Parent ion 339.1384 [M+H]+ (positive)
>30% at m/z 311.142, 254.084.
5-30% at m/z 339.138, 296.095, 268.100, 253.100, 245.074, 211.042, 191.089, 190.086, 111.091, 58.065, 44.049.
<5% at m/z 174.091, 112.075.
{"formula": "C16H22N2O4S", "neutral_losses": "CO (carbon monoxide) to 311.142", "smiles": "CC(C)S(=O)(=O)c1cccc(C(=O)N2CCNC(=O)C2(C)C)c1", "instrument": "Orbitrap ID-X", "collision_energy": "NCE 20%"}
